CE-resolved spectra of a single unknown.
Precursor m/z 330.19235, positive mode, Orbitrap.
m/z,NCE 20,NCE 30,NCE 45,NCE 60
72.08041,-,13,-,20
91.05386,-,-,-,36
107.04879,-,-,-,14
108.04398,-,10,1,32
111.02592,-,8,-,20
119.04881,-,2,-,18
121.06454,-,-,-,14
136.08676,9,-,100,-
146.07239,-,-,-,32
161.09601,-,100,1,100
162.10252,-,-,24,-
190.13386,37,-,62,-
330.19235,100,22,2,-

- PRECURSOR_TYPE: [M+H]+
- Assign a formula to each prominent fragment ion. 190.13386 C11H16N3+, 162.10252 C9H12N3+, 136.08676 C7H10N3+, 108.04398 C6H6NO+, 107.04879 C7H7O+, 72.08041 C4H10N+
- Identify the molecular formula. C17H23N5O2
- Molecular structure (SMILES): CCc1cnc(N2CCC(N3CC(=O)N(C4CC4)C3=O)CC2)nc1
